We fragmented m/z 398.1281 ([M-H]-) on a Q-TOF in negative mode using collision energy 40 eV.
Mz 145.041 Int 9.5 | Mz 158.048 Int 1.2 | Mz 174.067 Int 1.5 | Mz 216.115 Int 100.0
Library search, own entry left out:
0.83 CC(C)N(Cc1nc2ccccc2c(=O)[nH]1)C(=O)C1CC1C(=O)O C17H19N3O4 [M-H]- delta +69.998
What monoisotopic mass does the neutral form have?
399.1350
Molecular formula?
C21H22ClN3O3
Proposed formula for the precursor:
C21H21ClN3O3-
RDBE:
12
Structure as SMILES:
COc1ccc(Cl)cc1CC(=O)N(Cc1nc2ccccc2c(=O)[nH]1)C(C)C
